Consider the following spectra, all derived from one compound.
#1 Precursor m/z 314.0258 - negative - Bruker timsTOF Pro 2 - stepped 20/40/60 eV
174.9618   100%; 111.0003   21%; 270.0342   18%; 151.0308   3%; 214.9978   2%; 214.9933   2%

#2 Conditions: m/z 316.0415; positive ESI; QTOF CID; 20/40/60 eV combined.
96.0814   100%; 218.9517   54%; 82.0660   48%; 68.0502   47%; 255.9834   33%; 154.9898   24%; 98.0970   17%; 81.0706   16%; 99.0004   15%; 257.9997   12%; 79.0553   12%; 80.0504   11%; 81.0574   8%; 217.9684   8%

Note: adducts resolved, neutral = 315.0331 from 314.0258 as [M-H]-, 315.0342 from 316.0415 as [M+H]+.
1. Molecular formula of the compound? C13H14ClNO4S
2. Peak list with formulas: from the [M+H]+ precursor, 255.9834 C10H7ClNO3S+; 218.9517 C7H4ClO4S+; 96.0814 C6H10N+; 82.0660 C5H8N+; 68.0502 C4H6N+
3. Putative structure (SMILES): O=S(=O)(c1cc(Cl)ccc1C(=O)O)N(CC=C)C1CC1
4. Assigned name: 4-chloro-2-[cyclopropyl(prop-2-en-1-yl)sulfamoyl]benzoic acid
